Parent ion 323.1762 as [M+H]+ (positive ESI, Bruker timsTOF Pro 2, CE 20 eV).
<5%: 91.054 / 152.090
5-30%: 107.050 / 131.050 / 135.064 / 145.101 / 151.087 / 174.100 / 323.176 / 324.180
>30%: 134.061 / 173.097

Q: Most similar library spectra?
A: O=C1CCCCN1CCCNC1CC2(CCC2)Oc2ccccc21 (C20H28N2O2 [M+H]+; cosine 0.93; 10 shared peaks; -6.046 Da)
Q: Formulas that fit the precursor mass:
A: C17H23FN2O3 (-1.1 ppm), C20H22N2O2 (+2.5 ppm), C10H20F2N8O2 (+3.7 ppm), C13H27FN4S2 (+8.7 ppm); 27 CHNOPSFCl formulas within 10 ppm
Q: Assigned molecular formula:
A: C20H22N2O2
Q: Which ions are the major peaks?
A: 173.097 C12H13O+; 151.087 C8H11N2O+; 145.101 C11H13+; 134.061 C8H8NO+; 131.050 C9H7O+; 107.050 C7H7O+
Q: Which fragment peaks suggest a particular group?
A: 91.054 = benzyl/tropylium
Q: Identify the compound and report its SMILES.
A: O1c2ccccc2C(NC(=O)CCc2ccccn2)CC12CCC2
